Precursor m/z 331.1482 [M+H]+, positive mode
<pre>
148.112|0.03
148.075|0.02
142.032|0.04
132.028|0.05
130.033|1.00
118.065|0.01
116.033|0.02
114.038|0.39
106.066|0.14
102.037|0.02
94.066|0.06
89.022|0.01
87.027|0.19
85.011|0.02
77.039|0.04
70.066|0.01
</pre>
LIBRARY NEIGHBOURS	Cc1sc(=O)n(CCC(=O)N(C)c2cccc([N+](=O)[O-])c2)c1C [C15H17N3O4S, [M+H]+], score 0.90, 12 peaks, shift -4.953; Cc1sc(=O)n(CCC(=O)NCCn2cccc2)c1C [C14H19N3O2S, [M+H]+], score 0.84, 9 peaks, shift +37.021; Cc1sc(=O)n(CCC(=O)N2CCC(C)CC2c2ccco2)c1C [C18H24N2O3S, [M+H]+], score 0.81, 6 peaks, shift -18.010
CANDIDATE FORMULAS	C9H24FN6O2PS (+1.9 ppm), C18H22N2O2S (+2.2 ppm), C15H20F6O (-2.8 ppm), C14H28ClFO3S (-6.8 ppm); 59 CHNOPSFCl formulas within 10 ppm
FORMULA	C18H22N2O2S
FRAGMENTS	142.032 C6H8NOS+, 130.033 C5H8NOS+, 114.038 C5H8NS+, 106.066 C7H8N+, 94.066 C6H8N+
SMILES	Cc1sc(=O)n(CCC(=O)N(CC2CC2)c2ccccc2)c1C
INSTRUMENT	Bruker timsTOF Pro 2
COLLISION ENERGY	60 eV
CCS	179.6
